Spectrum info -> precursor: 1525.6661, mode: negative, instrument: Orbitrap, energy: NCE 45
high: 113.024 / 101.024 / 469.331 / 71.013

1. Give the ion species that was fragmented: [M-H]-
2. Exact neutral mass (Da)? 1526.6777
3. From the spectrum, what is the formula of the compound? C70H110O36
4. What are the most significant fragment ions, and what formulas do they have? 113.024 C5H5O3-; 101.024 C4H5O3-; 71.013 C3H3O2-
5. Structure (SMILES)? C1(O)C(OC2C(C)OC(OC3C(C)OC(OC(=O)C45CCC(C)(C)CC4C4=CCC6C7(C)CCC(OC8OC(C(=O)O)C(O)C(OC9OCC(O)C(O)C9O)C8OC8OC(CO)C(O)C(O)C8O)C(C)(C=O)C7CCC6(C)C4(C)CC5O)C(O)C3OC3OC(C)C(O)C(O)C3O)C(O)C2O)OCC(O)C1O
